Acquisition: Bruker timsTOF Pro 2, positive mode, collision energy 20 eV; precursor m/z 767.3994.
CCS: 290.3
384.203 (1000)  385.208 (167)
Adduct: [2M+H]+
Formula: C20H25N5O3
Fragments: 384.203 C20H26N5O3+
